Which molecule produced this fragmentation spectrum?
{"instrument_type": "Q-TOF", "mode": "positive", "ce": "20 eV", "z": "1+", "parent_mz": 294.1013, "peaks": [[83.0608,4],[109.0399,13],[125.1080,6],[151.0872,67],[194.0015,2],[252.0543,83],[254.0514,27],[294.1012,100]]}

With [M+H]+ as the ion type, we get M = 294.1013 - 1.0073 = 293.0940.
Searched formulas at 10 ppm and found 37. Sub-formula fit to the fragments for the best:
C7H16ClN9S +0.8 ppm, 87%
C14H16ClN3O2 +3.1 ppm, 87%
C9H17Cl2N7 +6.1 ppm, 87%
Tied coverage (C14H16ClN3O2 / C9H17Cl2N7). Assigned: C14H16ClN3O2 | +3.1 ppm | RDBE 8
Taking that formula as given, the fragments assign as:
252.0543 C11H11ClN3O2+, loss of propene (C3H6)
151.0872 C8H11N2O+, loss of C6H6ClNO
125.1080 C7H13N2+, loss of C7H4ClNO2
109.0399 C5H5N2O+, loss of C9H12ClNO
83.0608 C4H7N2+, loss of C10H10ClNO2
The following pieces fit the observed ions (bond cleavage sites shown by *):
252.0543 *n1ncc(C(=O)Nc2ccc(O)c(Cl)c2)c1C
151.0872 *C(=O)c1cnn(C(C)C)c1C
125.1080 *c1cnn(C(C)C)c1C
109.0399 *C(=O)c1cnn(*)c1C
ID: Cc1c(C(=O)Nc2ccc(O)c(Cl)c2)cnn1C(C)C  FORMULA: C14H16ClN3O2
